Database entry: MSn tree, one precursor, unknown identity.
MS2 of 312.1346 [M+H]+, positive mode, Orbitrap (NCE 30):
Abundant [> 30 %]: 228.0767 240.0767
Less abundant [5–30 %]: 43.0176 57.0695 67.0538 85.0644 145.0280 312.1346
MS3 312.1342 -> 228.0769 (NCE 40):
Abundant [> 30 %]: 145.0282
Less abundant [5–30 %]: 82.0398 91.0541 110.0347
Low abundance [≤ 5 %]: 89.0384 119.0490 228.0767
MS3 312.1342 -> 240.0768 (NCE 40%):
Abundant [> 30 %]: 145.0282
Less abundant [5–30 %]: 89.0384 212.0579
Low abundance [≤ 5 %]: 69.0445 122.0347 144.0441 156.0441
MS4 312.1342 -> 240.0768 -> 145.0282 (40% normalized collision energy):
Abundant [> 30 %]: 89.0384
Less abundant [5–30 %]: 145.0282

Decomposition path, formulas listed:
C17H18N3O3+ -(C5H8O)-> C12H10N3O2+
C17H18N3O3+ -(C4H8O)-> C13H10N3O2+ -(C4H5N3)-> C9H5O2+
{"formula": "C17H17N3O3", "smiles": "O=C(Nc1cnn(C2CCOCC2)c1)c1cc2ccccc2o1"}
